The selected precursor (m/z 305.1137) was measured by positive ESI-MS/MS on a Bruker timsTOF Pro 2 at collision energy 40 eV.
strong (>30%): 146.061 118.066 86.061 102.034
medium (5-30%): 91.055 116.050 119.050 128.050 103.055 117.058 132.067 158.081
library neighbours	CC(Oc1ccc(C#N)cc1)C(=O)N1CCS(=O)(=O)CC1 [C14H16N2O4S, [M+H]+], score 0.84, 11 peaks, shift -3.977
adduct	[M+H]+
neutral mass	304.1059
candidate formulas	C15H16N2O5 (+1.7 ppm), C12H20ClF3O3 (+3.7 ppm), C13H21O6P (-3.8 ppm), C13H21FN2OS2 (-5.0 ppm), C13H13FN6O2 (-6.5 ppm); 50 CHNOPSFCl formulas within 10 ppm
formula	C15H16N2O5
fragments	146.061 C9H8NO+, 118.066 C8H8N+, 102.034 C7H4N+, 91.055 C7H7+, 86.061 C4H8NO+
smiles	CC(Oc1cccc(C#N)c1)C(=O)N1CCOCC1C(=O)O
